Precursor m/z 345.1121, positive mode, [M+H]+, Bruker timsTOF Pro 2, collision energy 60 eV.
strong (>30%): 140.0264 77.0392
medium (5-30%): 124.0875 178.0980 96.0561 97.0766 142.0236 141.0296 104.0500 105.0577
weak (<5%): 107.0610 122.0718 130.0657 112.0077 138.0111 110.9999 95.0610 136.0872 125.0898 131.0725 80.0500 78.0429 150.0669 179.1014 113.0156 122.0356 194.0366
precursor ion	C17H18ClN4O2+
fragments	140.0264 C7H7ClN+, 124.0875 C6H10N3+, 77.0392 C6H5+
diagnostic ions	77.0392 = phenyl
formula	C17H17ClN4O2
groups	amide, lactam, benzene ring, pyrazole, aryl chloride
smiles	O=C1CC(C(=O)N2CCCc3n[nH]cc32)CN1c1ccccc1Cl
